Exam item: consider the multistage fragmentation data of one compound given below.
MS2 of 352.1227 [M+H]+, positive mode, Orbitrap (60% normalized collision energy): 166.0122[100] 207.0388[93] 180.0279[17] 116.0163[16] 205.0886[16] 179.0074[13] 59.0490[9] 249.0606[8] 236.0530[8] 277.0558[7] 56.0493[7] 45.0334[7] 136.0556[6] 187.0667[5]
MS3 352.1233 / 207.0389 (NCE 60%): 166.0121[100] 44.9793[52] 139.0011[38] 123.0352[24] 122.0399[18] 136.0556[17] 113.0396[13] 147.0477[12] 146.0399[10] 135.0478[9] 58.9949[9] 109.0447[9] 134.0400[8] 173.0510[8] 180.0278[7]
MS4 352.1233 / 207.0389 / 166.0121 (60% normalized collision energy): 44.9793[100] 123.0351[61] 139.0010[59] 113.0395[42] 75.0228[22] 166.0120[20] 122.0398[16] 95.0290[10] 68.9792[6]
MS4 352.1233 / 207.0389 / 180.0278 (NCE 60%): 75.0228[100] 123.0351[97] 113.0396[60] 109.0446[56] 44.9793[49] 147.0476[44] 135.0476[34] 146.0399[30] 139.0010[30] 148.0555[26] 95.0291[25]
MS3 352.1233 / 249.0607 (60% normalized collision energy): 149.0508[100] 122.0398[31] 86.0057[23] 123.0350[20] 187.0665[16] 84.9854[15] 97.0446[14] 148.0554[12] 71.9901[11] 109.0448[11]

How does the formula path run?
C15H19FN5O2S+, minus C4H9NO2 gives C11H10FN4S+
{"formula": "C15H18FN5O2S", "smiles": "COCCNC(=O)CSc1nnc2n1CCN2c1ccc(F)cc1"}
